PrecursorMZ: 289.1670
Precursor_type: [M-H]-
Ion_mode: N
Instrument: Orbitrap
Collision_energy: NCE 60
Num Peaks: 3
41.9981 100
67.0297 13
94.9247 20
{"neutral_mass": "290.1743", "formula": "C15H22N4O2", "diagnostic_ions": "41.9981 = cyanate", "smiles": "Cc1noc(C)c1C(C)(C)NC(=O)c1cnn(C(C)C)c1"}
